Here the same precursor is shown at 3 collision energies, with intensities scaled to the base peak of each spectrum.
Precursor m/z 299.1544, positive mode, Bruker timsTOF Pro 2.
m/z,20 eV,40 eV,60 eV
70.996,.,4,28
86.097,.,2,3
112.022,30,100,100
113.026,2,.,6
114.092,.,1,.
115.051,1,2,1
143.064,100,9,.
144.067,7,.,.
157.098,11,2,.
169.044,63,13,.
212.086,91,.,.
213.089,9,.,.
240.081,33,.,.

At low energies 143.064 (C6H11N2S+) dominates the spectrum; 112.022 (C5H6NS+) does so at high energies.
Question: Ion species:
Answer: [M+H]+
Question: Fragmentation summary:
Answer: 240.081 C10H14N3O2S+, 212.086 C9H14N3OS+, 169.044 C7H9N2OS+, 157.098 C7H13N2O2+, 143.064 C6H11N2S+, 112.022 C5H6NS+
Question: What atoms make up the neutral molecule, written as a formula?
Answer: C13H22N4O2S
Question: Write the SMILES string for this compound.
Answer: CCCNC(=O)C(C)NC(=O)N(C)Cc1csc(C)n1
Question: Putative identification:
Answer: 2-({methyl[(2-methyl-1,3-thiazol-4-yl)methyl]carbamoyl}amino)-N-propylpropanamide
